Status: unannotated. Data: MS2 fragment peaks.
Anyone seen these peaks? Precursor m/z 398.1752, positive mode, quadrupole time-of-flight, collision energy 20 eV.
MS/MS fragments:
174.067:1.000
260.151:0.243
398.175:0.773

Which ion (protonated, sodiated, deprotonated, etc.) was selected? [M+H]+
So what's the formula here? C21H24ClN5O
Q: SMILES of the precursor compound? Cc1cc(C)n2ncc(C(=O)N3CCN(C(C)c4ccccc4Cl)CC3)c2n1
